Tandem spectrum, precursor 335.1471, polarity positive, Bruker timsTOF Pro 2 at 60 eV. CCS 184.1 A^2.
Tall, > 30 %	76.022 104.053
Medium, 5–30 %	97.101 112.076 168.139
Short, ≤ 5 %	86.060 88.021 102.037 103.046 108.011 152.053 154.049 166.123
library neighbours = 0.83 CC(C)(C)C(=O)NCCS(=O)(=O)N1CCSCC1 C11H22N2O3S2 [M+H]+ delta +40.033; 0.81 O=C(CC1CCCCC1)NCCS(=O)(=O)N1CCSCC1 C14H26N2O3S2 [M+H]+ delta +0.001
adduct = [M+H]+
candidate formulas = C13H22F4O5 (-1.5 ppm), C10H25F2N4O2PS (-1.7 ppm), C14H26N2O3S2 (+4.0 ppm), C9H19ClN10O2 (+5.2 ppm), C14H19ClN8 (-6.9 ppm); 58 CHNOPSFCl formulas within 10 ppm
formula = C14H26N2O3S2
precursor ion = C14H27N2O3S2+
fragments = 168.139 C10H18NO+; 112.076 C6H10NO+; 104.053 C4H10NS+; 97.101 C7H13+; 76.022 C2H6NS+
smiles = S1CCN(S(=O)(=O)CCNC(=O)CC2CC(C)(C)C2)CC1
